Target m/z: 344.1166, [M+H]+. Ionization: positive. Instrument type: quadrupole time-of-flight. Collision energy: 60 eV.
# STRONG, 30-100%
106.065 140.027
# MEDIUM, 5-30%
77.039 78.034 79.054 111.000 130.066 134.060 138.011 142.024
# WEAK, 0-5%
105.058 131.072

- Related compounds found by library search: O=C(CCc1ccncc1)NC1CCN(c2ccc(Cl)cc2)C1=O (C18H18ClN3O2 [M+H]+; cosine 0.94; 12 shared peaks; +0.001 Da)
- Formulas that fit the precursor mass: C14H19FN3O4P (-1.2 ppm), C18H18ClN3O2 (+1.7 ppm), C16H14FN5O3 (+3.7 ppm), C16H22FNO2S2 (+5.0 ppm), C15H18FNO7 (+7.6 ppm); 66 CHNOPSFCl formulas within 10 ppm
- Which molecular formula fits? C18H18ClN3O2
- Key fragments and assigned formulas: 140.027 C7H7ClN+; 106.065 C7H8N+; 77.039 C6H5+
- Any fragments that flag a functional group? 77.039 = phenyl
- Substructure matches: amide, lactam, benzene ring, pyridine, aryl chloride
- Putative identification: N-[1-(3-chlorophenyl)-2-oxopyrrolidin-3-yl]-3-(pyridin-4-yl)propanamide
- Output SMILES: O=C1C(NC(=O)CCc2ccncc2)CCN1c1cccc(Cl)c1
